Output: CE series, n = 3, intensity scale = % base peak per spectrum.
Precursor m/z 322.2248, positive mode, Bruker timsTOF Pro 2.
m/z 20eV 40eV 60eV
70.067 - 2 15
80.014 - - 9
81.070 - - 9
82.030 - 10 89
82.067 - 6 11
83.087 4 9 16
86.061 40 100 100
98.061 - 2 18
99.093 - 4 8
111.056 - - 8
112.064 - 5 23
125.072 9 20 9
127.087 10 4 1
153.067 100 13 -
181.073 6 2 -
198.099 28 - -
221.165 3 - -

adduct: [M+H]+
formula: C16H27N5O2
smiles: C(CCC)C(NC(=O)c1cn(CC(=O)N(C)C)nn1)C1CCC1
